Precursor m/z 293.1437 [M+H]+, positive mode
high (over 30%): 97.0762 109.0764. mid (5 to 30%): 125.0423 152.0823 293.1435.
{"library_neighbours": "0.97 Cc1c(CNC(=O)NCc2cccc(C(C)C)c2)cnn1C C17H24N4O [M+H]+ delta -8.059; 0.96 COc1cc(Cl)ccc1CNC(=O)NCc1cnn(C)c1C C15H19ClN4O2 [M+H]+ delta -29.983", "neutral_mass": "292.1358", "candidate_formulas": "C14H20N4OS (+2.2 ppm), C11H18F6N2 (-3.4 ppm), C8H20ClF3N6 (-8.8 ppm); 24 CHNOPSFCl formulas within 10 ppm", "formula": "C14H20N4OS", "precursor_ion": "C14H21N4OS+", "groups": "urea; thiophene; pyrazole", "smiles": "N(Cc1cc(C)sc1C)C(=O)NCc1cnn(C)c1C", "name": "1-[(1,5-dimethyl-1H-pyrazol-4-yl)methyl]-3-[(2,5-dimethylthiophen-3-yl)methyl]urea", "instrument": "Bruker timsTOF Pro 2", "collision_energy": "20 eV", "ccs": "170.9"}
